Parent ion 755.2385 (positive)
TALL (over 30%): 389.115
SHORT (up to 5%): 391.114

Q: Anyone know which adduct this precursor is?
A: [2M+Na]+
Q: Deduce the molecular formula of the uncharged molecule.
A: C17H22N2O5S
Q: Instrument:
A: Bruker timsTOF Pro 2
Q: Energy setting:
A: 40 eV
Q: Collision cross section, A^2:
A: 252.7
